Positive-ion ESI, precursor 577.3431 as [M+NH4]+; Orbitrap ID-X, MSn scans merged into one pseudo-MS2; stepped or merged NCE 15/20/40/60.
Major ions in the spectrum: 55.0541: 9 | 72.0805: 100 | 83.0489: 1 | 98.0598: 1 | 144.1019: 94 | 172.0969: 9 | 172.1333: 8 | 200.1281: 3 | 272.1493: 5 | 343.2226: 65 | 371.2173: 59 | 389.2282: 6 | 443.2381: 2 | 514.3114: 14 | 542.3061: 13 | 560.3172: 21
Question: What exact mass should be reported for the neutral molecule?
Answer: 559.3105
Question: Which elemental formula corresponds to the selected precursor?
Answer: C26H49N4O10+
Question: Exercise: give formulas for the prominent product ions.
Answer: 560.3172 C26H46N3O10+, 371.2173 C18H31N2O6+, 343.2226 C17H31N2O5+, 144.1019 C7H14NO2+, 72.0805 C4H10N+
Question: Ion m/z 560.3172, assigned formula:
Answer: C26H46N3O10+
Question: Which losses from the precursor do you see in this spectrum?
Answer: H3N (ammonia from the adduct) to 560.3172
Question: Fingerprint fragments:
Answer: 72.0805 = valine immonium
Question: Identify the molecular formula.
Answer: C26H45N3O10
Question: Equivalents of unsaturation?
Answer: 6
Question: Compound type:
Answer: Peptidomimetics / Depsipeptides
Question: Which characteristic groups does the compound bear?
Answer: carboxylic acid; ester; amide; alcohol
Question: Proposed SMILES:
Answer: CC(O)C(=O)NC(C(=O)OC(C(=O)NC(C(=O)OC(C)C(=O)NC(C(=O)O)C(C)C)C(C)C)C(C)C)C(C)C
